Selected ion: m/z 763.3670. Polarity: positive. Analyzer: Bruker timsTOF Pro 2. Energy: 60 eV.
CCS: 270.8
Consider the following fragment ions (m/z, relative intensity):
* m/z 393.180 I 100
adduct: [2M+Na]+
formula: C21H26N2O4
